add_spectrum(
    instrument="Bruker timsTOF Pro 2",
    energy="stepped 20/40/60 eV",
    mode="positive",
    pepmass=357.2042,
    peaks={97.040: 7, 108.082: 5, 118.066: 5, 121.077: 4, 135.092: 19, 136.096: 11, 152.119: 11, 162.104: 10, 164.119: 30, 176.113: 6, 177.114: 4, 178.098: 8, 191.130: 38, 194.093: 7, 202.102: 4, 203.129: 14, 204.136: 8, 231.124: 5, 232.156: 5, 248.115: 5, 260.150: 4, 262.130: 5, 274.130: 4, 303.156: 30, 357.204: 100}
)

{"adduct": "[M+H]+", "formula": "C18H24N6O2", "smiles": "CC=CCn1c(=O)c2c(nc(-n3nc(CC)cc3CC)n2C)n(C)c1=O"}
